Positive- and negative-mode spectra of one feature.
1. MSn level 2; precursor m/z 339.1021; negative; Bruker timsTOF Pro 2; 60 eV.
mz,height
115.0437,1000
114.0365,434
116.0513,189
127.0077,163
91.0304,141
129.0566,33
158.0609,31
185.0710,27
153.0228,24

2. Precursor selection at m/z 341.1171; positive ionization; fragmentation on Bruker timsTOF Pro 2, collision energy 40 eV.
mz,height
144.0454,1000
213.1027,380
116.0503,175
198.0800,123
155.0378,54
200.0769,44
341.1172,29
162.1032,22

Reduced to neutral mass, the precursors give 340.1094 from 339.1021 as [M-H]-; 340.1098 from 341.1171 as [M+H]+.
Formula: C18H17ClN4O
Fragments: from the [M+H]+ precursor, 213.1027 C13H13N2O+, 198.0800 C9H13ClN3+, 155.0378 C7H8ClN2+, 144.0454 C9H6NO+, 116.0503 C8H6N+
Smiles: O=C(c1ccc2cc[nH]c2c1)N1CCN(c2ccncc2Cl)CC1
